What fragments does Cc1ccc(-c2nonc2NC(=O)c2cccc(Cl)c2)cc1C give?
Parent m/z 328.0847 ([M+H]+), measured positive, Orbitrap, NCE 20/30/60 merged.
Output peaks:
| m/z (Th) | norm. int. | Annotation |
| ----- | ----- | ----- |
| 79.0538 | 17 | C6H7+ |
| 105.0696 | 33 | C8H9+ |
| 123.0806 | 14 |  |
| 129.0098 | 20 |  |
| 131.0728 | 31 |  |
| 133.0645 | 28 |  |
| 133.0761 | 20 | C8H9N2+ |
| 138.9944 | 77 | C7H4ClO+ |
| 139.0056 | 23 |  |
| 148.0756 | 100 |  |
| 298.0877 | 50 |  |
| 328.0851 | 23 | C17H15ClN3O2+ |
